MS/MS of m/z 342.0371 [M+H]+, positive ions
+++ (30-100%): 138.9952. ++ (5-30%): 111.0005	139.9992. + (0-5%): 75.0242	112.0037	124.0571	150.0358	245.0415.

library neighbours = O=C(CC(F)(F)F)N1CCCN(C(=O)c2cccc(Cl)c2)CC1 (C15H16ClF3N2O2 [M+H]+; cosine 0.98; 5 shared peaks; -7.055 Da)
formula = C15H13ClFNO3S
smiles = CS(=O)(=O)Cc1cc(F)ccc1NC(=O)c1ccc(Cl)cc1
instrument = Bruker timsTOF Pro 2
collision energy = 40 eV
ccs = 173.6
